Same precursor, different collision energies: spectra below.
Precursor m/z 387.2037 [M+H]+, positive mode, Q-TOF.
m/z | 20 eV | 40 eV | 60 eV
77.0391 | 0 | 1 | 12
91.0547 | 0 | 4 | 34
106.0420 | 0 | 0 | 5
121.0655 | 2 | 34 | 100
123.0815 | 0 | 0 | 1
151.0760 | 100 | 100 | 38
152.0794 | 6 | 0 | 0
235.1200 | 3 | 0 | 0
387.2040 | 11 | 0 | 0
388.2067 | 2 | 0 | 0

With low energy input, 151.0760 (C9H11O2+) is the prominent product ion; with high energy input, 121.0655 (C8H9O+) is.
Note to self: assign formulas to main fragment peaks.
151.0760 C9H11O2+; 121.0655 C8H9O+; 91.0547 C7H7+; 77.0391 C6H5+
Formula:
C20H26N4O4
What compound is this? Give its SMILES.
COc1ccc(CN(CCO)Cc2nc(N)c3c(C)c(C)oc3n2)c(OC)c1
